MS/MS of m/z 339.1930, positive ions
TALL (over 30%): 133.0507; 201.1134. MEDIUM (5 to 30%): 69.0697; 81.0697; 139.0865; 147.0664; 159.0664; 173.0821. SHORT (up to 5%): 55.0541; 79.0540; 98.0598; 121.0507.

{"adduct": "[M+H]+", "neutral_mass": "338.1855", "formula": "C18H22N6O", "precursor_ion": "C18H23N6O+", "fragments": "201.1134 C11H13N4+; 173.0821 C9H9N4+; 147.0664 C7H7N4+; 139.0865 C7H11N2O+; 133.0507 C6H5N4+", "smiles": "C1CC(COc2nc(C)nc(C)c2C)CCN1c1nccc(C#N)n1", "instrument": "Orbitrap ID-X", "collision_energy": "NCE 60"}
